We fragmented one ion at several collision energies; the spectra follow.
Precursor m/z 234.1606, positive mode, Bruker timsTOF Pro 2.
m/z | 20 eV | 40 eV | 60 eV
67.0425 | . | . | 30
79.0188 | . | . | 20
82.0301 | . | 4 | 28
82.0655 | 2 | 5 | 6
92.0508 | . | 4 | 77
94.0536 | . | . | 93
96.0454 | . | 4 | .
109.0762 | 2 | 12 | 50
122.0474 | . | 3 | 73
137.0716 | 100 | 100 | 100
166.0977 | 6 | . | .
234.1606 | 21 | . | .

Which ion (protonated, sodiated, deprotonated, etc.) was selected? [M+H-CH3OH]+
Deduce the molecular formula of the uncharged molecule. C14H23N3O2
Structure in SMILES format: CCc1nn(C)cc1C(=O)N1CCC(C)(OC)CC1
